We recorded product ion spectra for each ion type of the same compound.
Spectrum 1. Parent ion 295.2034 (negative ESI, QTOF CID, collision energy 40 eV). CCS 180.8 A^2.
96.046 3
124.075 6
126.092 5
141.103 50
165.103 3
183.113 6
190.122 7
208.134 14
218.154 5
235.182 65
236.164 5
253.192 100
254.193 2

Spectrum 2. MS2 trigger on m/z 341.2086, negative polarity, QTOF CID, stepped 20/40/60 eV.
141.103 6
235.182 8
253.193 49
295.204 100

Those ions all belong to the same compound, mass 296.2107 from 295.2034 as [M-H]-, 296.2104 from 341.2086 as [M+HCOO]-.
Elemental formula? C16H28N2O3
Assign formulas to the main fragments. from the [M+HCOO]- precursor, 295.204 C16H27N2O3-; 253.193 C14H25N2O2-; 235.182 C14H23N2O-; 141.103 C7H13N2O-
Output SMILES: CC(=O)NC(CC1CCC1)C(=O)NC1CCC(CO)CC1
Title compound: (2R)-3-cyclobutyl-2-acetamido-N-[(1r,4r)-4-(hydroxymethyl)cyclohexyl]propanamide
